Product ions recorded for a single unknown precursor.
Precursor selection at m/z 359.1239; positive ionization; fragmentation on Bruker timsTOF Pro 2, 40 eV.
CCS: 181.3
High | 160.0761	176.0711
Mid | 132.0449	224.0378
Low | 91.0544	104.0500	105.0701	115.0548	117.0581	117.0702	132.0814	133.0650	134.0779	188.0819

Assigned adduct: [M+H]+. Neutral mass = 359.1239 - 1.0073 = 358.1166 Da.
Elemental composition C16H20F2N2O3S (+1.0 ppm, RDBE 7), picked from 100 formulas within 10 ppm.
So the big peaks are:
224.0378 C10H10NO3S+, loss of C6H11F2N
160.0761 C10H10NO+, loss of C6H11F2NO2S
132.0449 C8H6NO+, loss of C8H15F2NO2S
Hence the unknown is C1C(C)C(F)(F)CCN1S(=O)(=O)c1ccc(N2CCCC2=O)cc1, corresponding to C16H20F2N2O3S.
